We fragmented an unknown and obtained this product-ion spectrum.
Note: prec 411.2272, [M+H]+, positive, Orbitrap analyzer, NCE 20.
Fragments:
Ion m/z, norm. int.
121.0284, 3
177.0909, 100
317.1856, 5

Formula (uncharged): C24H30N2O4
Canonical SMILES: CCCCOc1ccc(C(=O)NCC2CCN(C(=O)Oc3ccccc3)CC2)cc1
